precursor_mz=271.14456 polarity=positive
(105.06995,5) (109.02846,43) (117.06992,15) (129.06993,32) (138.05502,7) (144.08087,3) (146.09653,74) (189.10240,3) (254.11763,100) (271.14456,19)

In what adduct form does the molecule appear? [M+H]+. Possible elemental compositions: C7H20FN6O2P (+1.3 ppm), C16H18N2O2 (+1.7 ppm), C13H22ClF3 (+4.0 ppm), C11H19ClN6 (+4.9 ppm); 11 CHNOPSFCl formulas within 5 ppm. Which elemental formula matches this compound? C16H18N2O2. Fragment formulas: 254.11763 C16H16NO2+, 146.09653 C10H12N+, 144.08087 C10H10N+, 138.05502 C7H8NO2+, 129.06993 C10H9+, 117.06992 C9H9+, 109.02846 C6H5O2+, 105.06995 C8H9+. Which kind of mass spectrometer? Orbitrap ID-X. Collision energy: 30% (normalized).
